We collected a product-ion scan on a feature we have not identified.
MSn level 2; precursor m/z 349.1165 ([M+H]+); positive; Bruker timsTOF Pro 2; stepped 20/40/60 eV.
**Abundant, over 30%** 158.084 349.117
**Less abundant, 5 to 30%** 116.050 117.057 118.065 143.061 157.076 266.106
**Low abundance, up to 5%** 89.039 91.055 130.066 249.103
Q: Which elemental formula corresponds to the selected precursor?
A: C18H16F3N2O2+
Q: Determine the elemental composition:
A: C18H15F3N2O2
Q: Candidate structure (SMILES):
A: Cc1nc(COc2ccccc2OCC(F)(F)F)nc2ccccc12
